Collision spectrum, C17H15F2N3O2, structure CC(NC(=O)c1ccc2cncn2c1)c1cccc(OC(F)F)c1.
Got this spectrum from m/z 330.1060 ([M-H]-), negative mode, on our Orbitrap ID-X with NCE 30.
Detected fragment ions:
41.9980/0.19 CNO-
67.0297/0.03
93.0340/0.06 C6H5O-
93.0452/0.04
117.0452/1.00 C7H5N2-
134.0605/0.07 C8H8NO-
143.0307/0.06
162.0553/0.26 C9H8NO2-
212.0520/0.13
250.0678/0.04
252.1167/0.04
280.1080/0.05 C16H14N3O2-
298.0801/0.05
310.0998/0.03 C17H13FN3O2-
315.0818/0.18 C16H11F2N3O2-
330.1053/0.31 C17H14F2N3O2-
